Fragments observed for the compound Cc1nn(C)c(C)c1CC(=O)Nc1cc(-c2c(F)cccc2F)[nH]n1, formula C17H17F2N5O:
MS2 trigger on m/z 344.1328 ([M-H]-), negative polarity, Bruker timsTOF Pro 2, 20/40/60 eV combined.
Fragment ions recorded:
peak(194.0541, 100) [C9H6F2N3-]
peak(344.1336, 98) [C17H16F2N5O-]
peak(220.0336, 9) [C10H4F2N3O-]
peak(119.0300, 6)
peak(149.0721, 4) [C8H9N2O-]
Ion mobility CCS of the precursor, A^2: 188.0
